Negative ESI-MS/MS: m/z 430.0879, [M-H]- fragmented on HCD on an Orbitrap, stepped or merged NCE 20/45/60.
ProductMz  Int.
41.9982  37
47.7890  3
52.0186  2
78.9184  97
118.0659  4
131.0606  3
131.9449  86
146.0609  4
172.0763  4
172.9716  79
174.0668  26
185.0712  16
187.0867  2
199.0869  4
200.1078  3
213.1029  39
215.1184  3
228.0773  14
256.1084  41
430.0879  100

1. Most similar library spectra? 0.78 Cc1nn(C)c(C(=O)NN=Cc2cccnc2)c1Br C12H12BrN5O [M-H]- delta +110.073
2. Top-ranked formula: C19H22BrN5O2
3. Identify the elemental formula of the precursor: C19H21BrN5O2-
4. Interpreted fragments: 256.1084 C14H14N3O2-; 228.0773 C12H10N3O2-; 213.1029 C13H13N2O-; 185.0712 C11H9N2O-; 174.0668 C9H8N3O-; 172.9716 C5H6BrN2-; 78.9184 Br-; 41.9982 CNO-
5. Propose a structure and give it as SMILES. CC(=NNC(=O)c1c(Br)c(C)nn1C)c1cccc(NC(=O)C2CCC2)c1
